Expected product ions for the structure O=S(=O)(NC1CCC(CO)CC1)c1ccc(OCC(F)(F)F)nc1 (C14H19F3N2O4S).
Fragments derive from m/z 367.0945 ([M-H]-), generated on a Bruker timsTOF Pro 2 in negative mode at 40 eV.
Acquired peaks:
367.094:100[C14H18F3N2O4S-] 267.081:51[C12H15N2O3S-] 120.045:38 255.006:37[C7H6F3N2O3S-] 156.984:22[C5H3NO3S-] 147.057:18 220.122:16 347.087:14[C14H17F2N2O4S-]
CCS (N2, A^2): 185.8
